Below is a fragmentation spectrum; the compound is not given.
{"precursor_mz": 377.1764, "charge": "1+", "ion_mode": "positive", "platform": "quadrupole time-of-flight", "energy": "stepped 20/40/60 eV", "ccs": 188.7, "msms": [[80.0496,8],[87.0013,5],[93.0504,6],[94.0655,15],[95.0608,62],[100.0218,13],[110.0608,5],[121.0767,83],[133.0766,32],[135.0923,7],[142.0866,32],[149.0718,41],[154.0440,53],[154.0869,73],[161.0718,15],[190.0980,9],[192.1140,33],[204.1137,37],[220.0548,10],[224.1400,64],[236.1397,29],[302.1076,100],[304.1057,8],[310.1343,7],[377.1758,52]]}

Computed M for [M+H]+: 377.1764 - 1.0073 = 376.1691
Candidate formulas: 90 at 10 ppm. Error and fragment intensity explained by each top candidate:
C12H19F3N10O -1.1 ppm, 88%
C17H30ClN2O3P +2.3 ppm, 93%
C17H24N6O2S +2.6 ppm, 98%
C15H26FN4O4P +4.1 ppm, 98%
Rather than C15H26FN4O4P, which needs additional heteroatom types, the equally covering C17H24N6O2S is selected (+2.6 ppm, RDBE 9).
Sub-formulas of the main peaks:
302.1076 C14H16N5OS+, loss of C3H9NO
224.1400 C11H18N3O2+, loss of C6H7N3S
154.0869 C8H12NO2+, loss of C9H13N5S
154.0440 C6H8N3S+, loss of C11H17N3O2
149.0718 C8H9N2O+, loss of C9H16N4OS
121.0767 C7H9N2+, loss of C10H16N4O2S
95.0608 C5H7N2+, loss of C12H18N4O2S
Fragment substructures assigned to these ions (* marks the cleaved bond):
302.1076 *C(=O)CC(CNc1nc(C2CC2)ns1)C(*)c1cnn(C)c1
224.1400 *C1CC(=O)N(CCOC)C1c1cnn(C)c1
154.0869 *CC1CC(=O)N(CCOC)C1*
154.0440 *CNc1nc(C2CC2)ns1
Record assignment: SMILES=COCCN1C(=O)CC(CNc2nc(C3CC3)ns2)C1c1cnn(C)c1; formula=C17H24N6O2S
